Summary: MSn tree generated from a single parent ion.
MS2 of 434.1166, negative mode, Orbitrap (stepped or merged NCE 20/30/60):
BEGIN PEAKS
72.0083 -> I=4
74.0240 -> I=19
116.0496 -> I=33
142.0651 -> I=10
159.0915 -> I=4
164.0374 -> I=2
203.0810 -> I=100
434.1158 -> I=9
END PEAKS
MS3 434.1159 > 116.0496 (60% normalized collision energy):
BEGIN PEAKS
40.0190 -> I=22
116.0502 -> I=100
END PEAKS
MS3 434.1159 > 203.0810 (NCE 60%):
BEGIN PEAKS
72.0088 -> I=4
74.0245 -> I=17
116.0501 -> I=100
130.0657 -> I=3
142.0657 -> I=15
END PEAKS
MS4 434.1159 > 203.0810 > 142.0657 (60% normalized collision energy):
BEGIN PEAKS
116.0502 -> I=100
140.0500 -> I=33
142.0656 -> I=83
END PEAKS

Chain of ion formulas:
C23H20N3O4S- -(C15H14N2O4S)-> C8H6N-
C23H20N3O4S- -(C12H9NO2S)-> C11H11N2O2- -(CH3NO2)-> C10H8N-
What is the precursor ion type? [M-H]-. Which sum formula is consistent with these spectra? C23H21N3O4S. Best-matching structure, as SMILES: COc1cccc(-c2nc(CC(=O)NC(Cc3c[nH]c4ccccc34)C(=O)O)cs2)c1.
